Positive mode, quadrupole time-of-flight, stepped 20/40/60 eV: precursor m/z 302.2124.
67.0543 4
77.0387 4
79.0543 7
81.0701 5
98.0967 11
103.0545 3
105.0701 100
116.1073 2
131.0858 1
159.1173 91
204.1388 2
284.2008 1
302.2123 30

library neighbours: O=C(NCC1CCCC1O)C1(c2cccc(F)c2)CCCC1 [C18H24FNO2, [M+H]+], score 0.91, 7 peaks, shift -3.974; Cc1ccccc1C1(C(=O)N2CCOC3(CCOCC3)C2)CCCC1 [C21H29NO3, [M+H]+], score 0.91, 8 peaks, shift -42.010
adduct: [M+H]+
formula: C19H27NO2
fragments: 159.1173 C12H15+, 105.0701 C8H9+, 98.0967 C6H12N+, 81.0701 C6H9+, 79.0543 C6H7+
smiles: Cc1cccc(C2(C(=O)NC3CCC(CO)C3)CCCC2)c1
